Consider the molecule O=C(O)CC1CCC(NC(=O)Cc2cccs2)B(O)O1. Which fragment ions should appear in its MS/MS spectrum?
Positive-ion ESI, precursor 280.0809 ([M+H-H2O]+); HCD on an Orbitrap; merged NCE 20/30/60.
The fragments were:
44.049:3[C2H6N+] 53.038:10[C4H5+] 65.038:5[C5H5+] 67.054:4[C5H7+] 96.061:5[C4H7BNO+] 97.010:81[C5H5S+] 97.045:11[C4H6BO2+] 99.026:27[C5H7S+] 122.040:12[C5H5BNO2+] 124.021:3[C6H6NS+] 134.060:5[C8H8NO+] 152.070:4[C8H10NO2+] 218.081:3[C11H13BNOS+] 220.060:100[C10H11BNO2S+] 238.071:61[C10H13BNO3S+] 280.081:23[C12H15BNO4S+]
